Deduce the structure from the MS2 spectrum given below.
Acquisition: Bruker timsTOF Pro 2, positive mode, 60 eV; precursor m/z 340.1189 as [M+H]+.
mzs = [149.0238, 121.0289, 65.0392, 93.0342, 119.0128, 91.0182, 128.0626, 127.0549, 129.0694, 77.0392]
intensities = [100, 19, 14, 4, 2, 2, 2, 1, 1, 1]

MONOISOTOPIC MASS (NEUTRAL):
339.1107
Molecular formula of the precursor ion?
C19H18NO5+
What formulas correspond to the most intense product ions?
149.0238 C8H5O3+, 121.0289 C7H5O2+, 93.0342 C6H5O+, 65.0392 C5H5+
What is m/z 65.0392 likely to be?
C5H5+
Product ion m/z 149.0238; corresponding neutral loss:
C11H13NO2
Neutral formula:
C19H17NO5
What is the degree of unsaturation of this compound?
12
Q: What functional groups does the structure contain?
carboxylic acid; amide; benzene ring; pyrrolidine
Title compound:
(3S,4R)-1-(1,3-dioxaindane-4-carbonyl)-4-phenylpyrrolidine-3-carboxylic acid
Putative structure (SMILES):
O=C(O)C1CN(C(=O)c2cccc3c2OCO3)CC1c1ccccc1
